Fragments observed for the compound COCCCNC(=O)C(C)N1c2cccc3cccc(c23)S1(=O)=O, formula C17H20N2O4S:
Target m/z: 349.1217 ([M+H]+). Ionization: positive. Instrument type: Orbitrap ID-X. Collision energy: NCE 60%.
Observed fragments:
MZ = [167.0731, 168.0809, 113.0835, 112.0757, 232.0427, 155.0603, 145.0648, 187.0213, 214.0323, 186.0373, 127.0543, 57.0573, 84.0443, 173.0296, 141.0699, 215.0160, 85.0522, 172.0216, 166.0653, 183.0679];
i = [100, 100, 86, 62, 59, 42, 41, 34, 18, 16, 9, 8, 7, 7, 7, 5, 5, 4, 4, 4];
